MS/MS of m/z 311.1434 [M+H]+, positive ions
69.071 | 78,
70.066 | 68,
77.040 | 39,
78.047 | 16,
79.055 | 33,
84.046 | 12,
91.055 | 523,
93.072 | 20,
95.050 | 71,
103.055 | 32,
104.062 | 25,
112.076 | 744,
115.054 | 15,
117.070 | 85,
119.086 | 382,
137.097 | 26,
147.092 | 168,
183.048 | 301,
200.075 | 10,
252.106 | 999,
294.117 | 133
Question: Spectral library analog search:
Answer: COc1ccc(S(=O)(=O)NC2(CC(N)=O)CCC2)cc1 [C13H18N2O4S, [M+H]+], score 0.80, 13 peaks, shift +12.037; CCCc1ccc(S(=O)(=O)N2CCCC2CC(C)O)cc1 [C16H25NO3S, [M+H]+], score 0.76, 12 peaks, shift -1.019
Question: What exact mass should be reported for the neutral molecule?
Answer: 310.1351
Question: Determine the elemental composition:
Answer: C15H22N2O3S
Question: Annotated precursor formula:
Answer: C15H23N2O3S+
Question: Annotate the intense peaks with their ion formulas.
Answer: 252.106 C13H18NO2S+, 183.048 C9H11O2S+, 119.086 C9H11+, 112.076 C6H10NO+, 91.055 C7H7+
Question: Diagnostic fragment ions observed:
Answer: 91.055 = benzyl/tropylium; 77.040 = phenyl
Question: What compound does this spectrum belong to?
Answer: 2-{1-[4-(propan-2-yl)benzenesulfonamido]cyclobutyl}acetamide
Question: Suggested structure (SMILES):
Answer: CC(C)c1ccc(S(=O)(=O)NC2(CC(N)=O)CCC2)cc1
Question: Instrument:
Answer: Bruker timsTOF Pro 2
Question: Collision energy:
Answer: stepped 20/40/60 eV
Question: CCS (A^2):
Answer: 248.5
